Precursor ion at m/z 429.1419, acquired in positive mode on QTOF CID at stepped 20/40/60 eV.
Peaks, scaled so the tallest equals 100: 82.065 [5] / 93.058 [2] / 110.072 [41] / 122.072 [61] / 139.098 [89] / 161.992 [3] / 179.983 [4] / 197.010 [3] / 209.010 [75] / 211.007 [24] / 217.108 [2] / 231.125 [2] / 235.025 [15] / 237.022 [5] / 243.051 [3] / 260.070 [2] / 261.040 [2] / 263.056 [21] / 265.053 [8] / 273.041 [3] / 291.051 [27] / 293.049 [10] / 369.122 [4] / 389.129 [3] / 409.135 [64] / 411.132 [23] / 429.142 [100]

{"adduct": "[M+H]+", "neutral_mass": "428.1339", "precursor_ion": "C18H21ClF3N6O+", "fragments": "409.135 C18H20ClF2N6O+, 291.051 C12H11ClF3N2O+, 263.056 C11H11ClF3N2+, 235.025 C9H7ClF3N2+, 209.010 C7H5ClF3N2+, 122.072 C6H8N3+, 110.072 C5H8N3+, 82.065 C5H8N+", "neutral_losses": "FH (hydrogen fluoride) to 409.135", "formula": "C18H20ClF3N6O", "rdbe": "10", "groups": "amide; aniline nitrogen; pyridine; piperidine; trifluoromethyl; aryl chloride", "smiles": "O=C(NCc1nnc2n1CCC2)C1CCN(c2ncc(C(F)(F)F)cc2Cl)CC1"}
